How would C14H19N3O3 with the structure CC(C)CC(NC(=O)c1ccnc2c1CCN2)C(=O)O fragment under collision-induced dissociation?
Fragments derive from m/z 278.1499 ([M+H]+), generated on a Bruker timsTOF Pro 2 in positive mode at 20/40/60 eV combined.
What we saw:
FAINT, 0-5%: m/z 164.0822	129.0461	118.0531	104.0500
MODERATE, 5-30%: m/z 234.1599	232.1449	92.0502
INTENSE, 30-100%: m/z 278.1502	147.0560	119.0612
CCS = 172.1
